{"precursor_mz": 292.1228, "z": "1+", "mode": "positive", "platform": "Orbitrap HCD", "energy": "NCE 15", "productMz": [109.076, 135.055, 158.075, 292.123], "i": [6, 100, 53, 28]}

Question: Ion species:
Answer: [M+H]+
Question: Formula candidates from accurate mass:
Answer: C13H17N5OS (+0.5 ppm), C10H15F2N5O3 (+4.2 ppm), C8H12F3N9 (-4.3 ppm); 13 CHNOPSFCl formulas within 5 ppm
Question: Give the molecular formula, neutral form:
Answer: C13H17N5OS
Question: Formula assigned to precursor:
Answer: C13H18N5OS+
Question: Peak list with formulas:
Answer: 158.075 C6H12N3S+; 135.055 C7H7N2O+; 109.076 C6H9N2+
Question: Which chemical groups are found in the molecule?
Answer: urea; pyridine
Question: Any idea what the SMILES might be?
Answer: CC(C)(C)c1nsc(NC(=O)NCc2cccnc2)n1
